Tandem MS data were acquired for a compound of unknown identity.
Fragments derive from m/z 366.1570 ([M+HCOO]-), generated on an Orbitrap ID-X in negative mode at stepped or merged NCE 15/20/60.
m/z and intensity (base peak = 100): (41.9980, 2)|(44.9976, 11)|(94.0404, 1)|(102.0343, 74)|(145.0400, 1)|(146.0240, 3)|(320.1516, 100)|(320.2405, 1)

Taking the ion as [M+HCOO]-, the neutral mass is 366.1570 - 44.9982 = 321.1588 Da.
Note: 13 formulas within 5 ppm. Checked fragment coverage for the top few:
C18H19N5O -0.5 ppm, 100%
C18H27NS2 +1.0 ppm, 97%
C13H19F4N5 +3.5 ppm, 100%
C15H20FN5O2 -4.1 ppm, 100%
Peak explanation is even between C18H19N5O and C13H19F4N5. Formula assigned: C18H19N5O (-0.5 ppm, RDBE 12).
Fragment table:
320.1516 C18H18N5O-, loss of formic acid from the adduct (CH2O2)
102.0343 C7H4N-, loss of C12H16N4O3
Pieces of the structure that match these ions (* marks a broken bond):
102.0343 *c1ccc(C#N)cc1
Result: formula C18H19N5O, SMILES N#Cc1ccc(C(=O)NCC2CCN(c3ncccn3)CC2)cc1
